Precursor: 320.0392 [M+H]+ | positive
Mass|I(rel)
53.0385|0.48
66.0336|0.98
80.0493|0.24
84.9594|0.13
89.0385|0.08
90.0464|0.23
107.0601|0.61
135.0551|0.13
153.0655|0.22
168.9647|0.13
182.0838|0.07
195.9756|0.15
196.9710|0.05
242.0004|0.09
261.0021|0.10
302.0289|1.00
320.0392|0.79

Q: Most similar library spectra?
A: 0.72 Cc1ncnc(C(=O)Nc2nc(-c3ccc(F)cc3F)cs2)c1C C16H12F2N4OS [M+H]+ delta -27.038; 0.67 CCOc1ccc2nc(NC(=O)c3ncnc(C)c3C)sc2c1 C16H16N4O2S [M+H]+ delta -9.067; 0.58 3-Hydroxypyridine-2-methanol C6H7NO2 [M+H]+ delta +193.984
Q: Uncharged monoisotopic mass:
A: 319.0320
Q: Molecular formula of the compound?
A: C14H14BrN3O
Q: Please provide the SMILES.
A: Cc1cc(NC(=O)c2ncnc(C)c2C)ccc1Br
Q: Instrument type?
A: Orbitrap ID-X, MSn scans merged into one pseudo-MS2
Q: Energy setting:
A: merged NCE 20/30/40/60
